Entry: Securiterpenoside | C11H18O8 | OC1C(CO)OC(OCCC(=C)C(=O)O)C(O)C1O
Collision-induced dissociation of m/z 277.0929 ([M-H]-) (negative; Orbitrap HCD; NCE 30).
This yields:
strong (>30%): 59.014 [C2H3O2-] 71.014 [C3H3O2-] 89.024 [C3H5O3-]
medium (5-30%): 101.024 [C4H5O3-] 113.024 [C5H5O3-] 97.029 [C5H5O2-] 119.035 [C4H7O4-] 44.998 [CHO2-] 85.029 [C4H5O2-]
weak (<5%): 95.014 [C5H3O2-]
